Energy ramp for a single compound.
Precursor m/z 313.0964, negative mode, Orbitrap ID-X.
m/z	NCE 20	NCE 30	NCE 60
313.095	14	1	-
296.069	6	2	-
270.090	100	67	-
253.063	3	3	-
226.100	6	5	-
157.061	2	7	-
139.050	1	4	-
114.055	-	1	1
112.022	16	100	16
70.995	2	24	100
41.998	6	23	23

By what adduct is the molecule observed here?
[M-H]-
Fragmentation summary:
270.090 C11H16N3O3S-; 112.022 C5H6NS-; 41.998 CNO-
Proposed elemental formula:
C12H18N4O4S
Resolved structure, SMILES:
Cc1nc(C)c(C(=O)NC(CCCNC(N)=O)C(=O)O)s1
